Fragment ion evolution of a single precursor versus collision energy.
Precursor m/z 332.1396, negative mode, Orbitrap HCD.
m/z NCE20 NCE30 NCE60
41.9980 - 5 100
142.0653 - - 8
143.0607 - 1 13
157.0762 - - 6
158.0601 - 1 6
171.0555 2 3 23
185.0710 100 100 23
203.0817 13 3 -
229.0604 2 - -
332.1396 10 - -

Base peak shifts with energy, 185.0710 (C11H9N2O-) first, then 41.9980 (CNO-) at the top of the ramp.
ADDUCT	[M-H]-
FORMULA	C20H19N3O2
SMILES	CC(NC(=O)Cn1cnc(-c2ccccc2)cc1=O)c1ccccc1
